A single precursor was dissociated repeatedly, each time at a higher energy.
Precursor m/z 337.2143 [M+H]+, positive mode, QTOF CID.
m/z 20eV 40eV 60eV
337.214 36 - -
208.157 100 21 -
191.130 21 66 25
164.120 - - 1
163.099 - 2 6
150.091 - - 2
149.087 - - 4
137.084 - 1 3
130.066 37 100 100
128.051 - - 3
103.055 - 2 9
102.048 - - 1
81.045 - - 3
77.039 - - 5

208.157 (C10H18N5+) rules the low-energy spectrum, and 130.066 (C9H8N+) rules the high-energy one.
1. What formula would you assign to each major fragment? 208.157 C10H18N5+; 191.130 C10H15N4+; 130.066 C9H8N+
2. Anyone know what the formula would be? C19H24N6
3. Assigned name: 6-[2-({[(1H-indol-5-yl)methyl]amino}methyl)pyrrolidin-1-yl]-N-methylpyrimidin-4-amine
4. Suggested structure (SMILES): CNc1cc(N2CCCC2CNCc2ccc3[nH]ccc3c2)ncn1
